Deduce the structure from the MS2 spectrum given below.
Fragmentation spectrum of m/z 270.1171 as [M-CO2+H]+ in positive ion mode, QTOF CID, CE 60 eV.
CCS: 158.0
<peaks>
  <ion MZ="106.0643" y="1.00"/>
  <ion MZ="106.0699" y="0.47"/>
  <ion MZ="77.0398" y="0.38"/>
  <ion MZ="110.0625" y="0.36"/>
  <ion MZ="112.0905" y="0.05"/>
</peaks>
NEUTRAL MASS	313.0984
FRAGMENTS	106.0699 C4H12NS+, 106.0643 C7H8N+, 77.0398 C6H5+
DIAGNOSTIC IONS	77.0398 = phenyl
FORMULA	C14H19NO5S
RDBE	6
SMILES	CN(c1ccc(C(=O)O)cc1)S(=O)(=O)CC1CCCCO1
